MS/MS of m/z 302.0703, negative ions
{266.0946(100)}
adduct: [M+Cl]-
formula: C15H13N3O2
precursor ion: C15H13ClN3O2-
neutral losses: ClH (hydrogen chloride) to 266.0946
smiles: O=C(NCc1cc2ccccc2[nH]1)c1cc[nH]c(=O)c1
instrument: Orbitrap ID-X
collision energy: NCE 20%
